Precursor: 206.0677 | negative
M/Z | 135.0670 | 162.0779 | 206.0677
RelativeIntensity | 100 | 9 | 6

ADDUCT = [M-H]-
FORMULA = C8H9N5O2
FRAGMENTS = 162.0779 C7H8N5-
RDBE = 7
SMILES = Cc1nn(C)c(-n2cncn2)c1C(=O)O
INSTRUMENT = Orbitrap ID-X
COLLISION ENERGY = NCE 15
